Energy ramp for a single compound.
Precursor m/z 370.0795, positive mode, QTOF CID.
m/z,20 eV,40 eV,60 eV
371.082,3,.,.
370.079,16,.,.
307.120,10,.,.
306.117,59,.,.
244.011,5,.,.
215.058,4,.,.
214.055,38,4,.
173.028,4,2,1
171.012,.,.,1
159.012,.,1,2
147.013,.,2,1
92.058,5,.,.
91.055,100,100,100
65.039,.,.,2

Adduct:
[M+H]+
Identify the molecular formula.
C16H17ClFN3O2S
Which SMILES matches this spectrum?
O=S(=O)(Cc1ccccc1)N1CCN(c2ncc(Cl)cc2F)CC1
Give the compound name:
1-(5-chloro-3-fluoropyridin-2-yl)-4-phenylmethanesulfonylpiperazine
